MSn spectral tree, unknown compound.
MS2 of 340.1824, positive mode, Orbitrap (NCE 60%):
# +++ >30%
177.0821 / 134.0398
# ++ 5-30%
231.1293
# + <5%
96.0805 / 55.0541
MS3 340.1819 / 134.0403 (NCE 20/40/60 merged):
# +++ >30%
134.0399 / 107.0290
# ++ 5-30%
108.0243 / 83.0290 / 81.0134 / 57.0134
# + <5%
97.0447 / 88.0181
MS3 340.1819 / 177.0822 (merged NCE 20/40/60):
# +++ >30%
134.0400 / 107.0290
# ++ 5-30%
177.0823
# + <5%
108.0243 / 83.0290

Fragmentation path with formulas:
C20H23FN3O+, minus C12H18N2O gives C8H5FN+
C20H23FN3O+, minus C10H13NO gives C10H10FN2+
{"adduct": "[M+H]+", "formula": "C20H22FN3O", "smiles": "Cc1cc(OCC2CCCN(Cc3ccc(C#N)cc3F)C2)ccn1"}
